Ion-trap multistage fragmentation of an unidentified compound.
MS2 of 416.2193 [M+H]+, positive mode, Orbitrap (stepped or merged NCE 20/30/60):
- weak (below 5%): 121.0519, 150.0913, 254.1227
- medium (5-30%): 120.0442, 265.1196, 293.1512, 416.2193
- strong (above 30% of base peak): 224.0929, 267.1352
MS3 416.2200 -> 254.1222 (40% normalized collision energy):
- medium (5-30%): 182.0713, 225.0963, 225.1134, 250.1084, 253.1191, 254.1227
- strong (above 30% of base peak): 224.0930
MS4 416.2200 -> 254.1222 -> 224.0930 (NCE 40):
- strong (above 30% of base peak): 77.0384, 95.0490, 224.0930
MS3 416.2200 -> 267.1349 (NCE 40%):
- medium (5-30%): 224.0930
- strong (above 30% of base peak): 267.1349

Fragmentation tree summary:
C23H26N7O+ -(C9H11NO)-> C14H15N6+
1. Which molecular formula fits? C23H25N7O
2. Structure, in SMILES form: COc1ccccc1N1CCN(c2nc(Nc3ccccc3)c3cnn(C)c3n2)CC1
